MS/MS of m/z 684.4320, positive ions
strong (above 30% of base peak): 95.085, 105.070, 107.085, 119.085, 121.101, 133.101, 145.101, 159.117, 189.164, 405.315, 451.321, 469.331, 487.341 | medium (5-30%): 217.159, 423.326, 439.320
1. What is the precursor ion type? [M+NH4]+
2. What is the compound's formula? C36H58O11
3. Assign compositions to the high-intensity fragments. 487.341 C30H47O5+; 469.331 C30H45O4+; 451.321 C30H43O3+; 405.315 C29H41O+; 145.101 C11H13+; 133.101 C10H13+; 119.085 C9H11+; 107.085 C8H11+
4. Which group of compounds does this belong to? Lipids and lipid-like molecules > Prenol lipids > Terpene glycosides
5. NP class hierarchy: Terpenoids / Triterpenoids
6. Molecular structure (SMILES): O1C(CO)C(O)C(O)C(O)C1OC(=O)C12CCC(C)(C)CC1C1=CCC3C4(C)CC(O)C(O)C(C)(CO)C4C(O)CC3(C)C1(C)CC2
7. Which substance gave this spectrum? chebuloside II
8. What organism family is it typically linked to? Combretaceae
9. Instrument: Orbitrap ID-X, MSn scans merged into one pseudo-MS2
10. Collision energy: NCE 15/20/40/60 merged
